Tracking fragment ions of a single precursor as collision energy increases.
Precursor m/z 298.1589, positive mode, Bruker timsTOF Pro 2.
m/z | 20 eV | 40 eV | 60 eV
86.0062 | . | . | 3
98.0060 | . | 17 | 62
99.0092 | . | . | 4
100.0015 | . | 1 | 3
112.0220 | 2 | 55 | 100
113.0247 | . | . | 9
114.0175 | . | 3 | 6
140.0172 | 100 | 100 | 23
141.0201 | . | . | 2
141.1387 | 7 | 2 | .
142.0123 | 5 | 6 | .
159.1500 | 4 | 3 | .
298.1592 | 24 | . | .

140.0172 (C6H6NOS+) dominates at low energy and 112.0220 (C5H6NS+) at high energy.
adduct: [M+H]+
fragments: 140.0172 C6H6NOS+, 112.0220 C5H6NS+, 98.0060 C4H4NS+
formula: C14H23N3O2S
smiles: CCC(O)CN1CCN(C(=O)CCc2nccs2)CC1
